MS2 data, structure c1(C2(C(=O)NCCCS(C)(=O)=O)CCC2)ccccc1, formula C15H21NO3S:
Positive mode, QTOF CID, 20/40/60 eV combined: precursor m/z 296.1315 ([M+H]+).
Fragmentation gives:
131.086   999 <C10H11+> | 103.055   365 <C8H7+> | 91.054   358 <C7H7+> | 296.132   95 <C15H22NO3S+> | 138.059   69 <C4H12NO2S+> | 116.062   63 <C9H8+> | 129.070   56 <C10H9+> | 77.039   43 <C6H5+> | 115.054   32 <C9H7+> | 121.032   24 <C4H9O2S+>
